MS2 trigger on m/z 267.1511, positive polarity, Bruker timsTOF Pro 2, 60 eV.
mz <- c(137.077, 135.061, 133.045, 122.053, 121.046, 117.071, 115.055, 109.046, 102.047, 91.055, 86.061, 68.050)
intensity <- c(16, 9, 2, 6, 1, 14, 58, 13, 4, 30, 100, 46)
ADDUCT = [M+H]+
NEUTRAL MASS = 266.1431
PRECURSOR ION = C14H20FN2O2+
FRAGMENTS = 137.077 C9H10F+; 135.061 C9H8F+; 109.046 C7H6F+; 86.061 C4H8NO+; 68.050 C4H6N+
DIAGNOSTIC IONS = 109.046 = fluorobenzyl
FORMULA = C14H19FN2O2
RDBE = 6
GROUPS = amide; alcohol; secondary amine; benzene ring; pyrrolidine; aryl fluoride
SMILES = Cc1cc(F)ccc1CCNC(=O)C1CC(O)CN1
